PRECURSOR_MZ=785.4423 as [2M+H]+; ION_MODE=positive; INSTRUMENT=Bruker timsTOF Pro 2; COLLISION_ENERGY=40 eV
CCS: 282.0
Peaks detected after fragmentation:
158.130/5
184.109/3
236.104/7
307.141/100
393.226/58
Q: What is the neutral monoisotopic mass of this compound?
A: 392.2172
Q: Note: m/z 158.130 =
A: C7H16N3O+
Q: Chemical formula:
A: C18H28N6O4
Q: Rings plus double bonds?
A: 8
Q: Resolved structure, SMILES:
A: CCN1C(=O)COC(C(=O)N(C)CC(=O)N2CCNCC2)C1c1cnn(C)c1
